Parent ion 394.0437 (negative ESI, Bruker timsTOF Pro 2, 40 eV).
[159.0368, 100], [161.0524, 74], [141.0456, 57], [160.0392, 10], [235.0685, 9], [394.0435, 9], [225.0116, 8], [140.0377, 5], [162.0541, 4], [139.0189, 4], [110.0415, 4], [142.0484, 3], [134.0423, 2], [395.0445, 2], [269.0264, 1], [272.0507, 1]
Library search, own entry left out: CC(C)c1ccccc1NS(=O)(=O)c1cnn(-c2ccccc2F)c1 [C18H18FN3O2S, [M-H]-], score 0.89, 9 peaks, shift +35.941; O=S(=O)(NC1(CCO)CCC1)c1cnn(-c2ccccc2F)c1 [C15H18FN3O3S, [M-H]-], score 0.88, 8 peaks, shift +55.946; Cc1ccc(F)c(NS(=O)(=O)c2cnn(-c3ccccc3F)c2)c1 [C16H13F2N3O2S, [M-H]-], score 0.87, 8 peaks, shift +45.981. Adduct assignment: [M-H]-. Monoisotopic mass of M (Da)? 395.0507. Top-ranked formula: C17H15ClFN3O3S. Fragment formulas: 161.0524 C9H6FN2-; 141.0456 C9H5N2-. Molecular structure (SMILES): COCc1c(Cl)cccc1NS(=O)(=O)c1cnn(-c2ccccc2F)c1.
